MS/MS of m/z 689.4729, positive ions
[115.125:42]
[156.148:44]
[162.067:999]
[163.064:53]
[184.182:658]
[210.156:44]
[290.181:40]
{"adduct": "[2M+H]+", "formula": "C18H28N6O", "fragments": "184.182 C10H22N3+, 162.067 C8H8N3O+, 156.148 C8H18N3+, 115.125 C6H15N2+", "smiles": "CCN1CCN(C2CCN(C(=O)Nc3cnc(C4CC4)nc3)C2)CC1", "instrument": "Bruker timsTOF Pro 2", "collision_energy": "60 eV", "ccs": "255.5"}
